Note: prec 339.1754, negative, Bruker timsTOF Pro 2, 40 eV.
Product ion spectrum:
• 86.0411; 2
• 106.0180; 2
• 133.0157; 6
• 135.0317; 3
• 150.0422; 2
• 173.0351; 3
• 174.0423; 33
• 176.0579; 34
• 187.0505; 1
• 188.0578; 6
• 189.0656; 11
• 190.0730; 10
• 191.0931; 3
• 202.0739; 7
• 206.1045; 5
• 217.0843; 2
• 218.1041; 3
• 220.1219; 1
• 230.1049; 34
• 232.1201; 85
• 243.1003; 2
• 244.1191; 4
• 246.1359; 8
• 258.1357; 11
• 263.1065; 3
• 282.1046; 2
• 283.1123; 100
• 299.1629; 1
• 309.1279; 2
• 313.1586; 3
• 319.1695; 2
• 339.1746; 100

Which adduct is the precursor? [M-H]-
What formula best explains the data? C15H22F2N6O
Putative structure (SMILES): CC(C)(C)n1ncc2c(=O)[nH]c(N3CCN(CC(F)F)CC3)nc21
